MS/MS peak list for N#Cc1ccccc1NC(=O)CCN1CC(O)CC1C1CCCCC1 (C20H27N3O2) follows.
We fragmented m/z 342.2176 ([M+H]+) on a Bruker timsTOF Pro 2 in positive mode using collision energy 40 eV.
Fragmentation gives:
strong (>30%): 100.0759 [C5H10NO+] 182.1547 [C11H20NO+]
medium (5-30%): 82.0652 [C5H8N+] 86.0601 [C4H8NO+] 93.0698 [C7H9+] 135.1172 [C10H15+] 164.1441 [C11H18N+]
weak (<5%): 67.0543 [C5H7+] 68.0494 [C4H6N+] 70.0649 [C4H8N+] 79.0541 [C6H7+] 81.0449 [C4H5N2+] 81.0697 [C6H9+] 91.0544 [C7H7+] 95.0857 [C7H11+] 107.0858 [C8H11+] 109.1013 [C8H13+] 121.1018 [C9H13+] 133.1018 [C10H13+] 147.1174 [C11H15+]
